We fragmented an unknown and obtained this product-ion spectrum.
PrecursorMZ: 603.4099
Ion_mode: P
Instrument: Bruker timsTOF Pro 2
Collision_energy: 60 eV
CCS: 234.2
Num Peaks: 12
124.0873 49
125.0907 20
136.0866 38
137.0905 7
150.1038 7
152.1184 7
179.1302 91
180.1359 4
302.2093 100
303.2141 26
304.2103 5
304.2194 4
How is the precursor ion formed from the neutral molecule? [2M+H]+. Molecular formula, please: C15H23N7. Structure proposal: CCc1nc2n(n1)CC(NCc1nnc(C3CC3)n1C)CC2.
